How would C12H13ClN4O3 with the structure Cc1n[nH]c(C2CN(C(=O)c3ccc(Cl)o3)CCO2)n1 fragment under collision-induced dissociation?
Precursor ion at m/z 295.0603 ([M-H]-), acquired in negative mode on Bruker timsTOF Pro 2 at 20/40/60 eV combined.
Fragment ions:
|质荷比|相对强度|归属|
|---:|---:|---:|
|167.0937|100|C7H11N4O-|
|295.0606|62|C12H12ClN4O3-|
|259.0835|27|C12H11N4O3-|
|144.9699|17||
|96.0568|17|C4H6N3-|
|137.0832|16|C6H9N4-|
|100.9796|8|C4H2ClO-|
|122.0598|8|C7H8NO-|
|95.0481|8||
|108.0566|7|C5H6N3-|
|124.0515|6|C5H6N3O-|
|121.0517|6|C5H5N4-|
|149.0826|5|C7H9N4-|
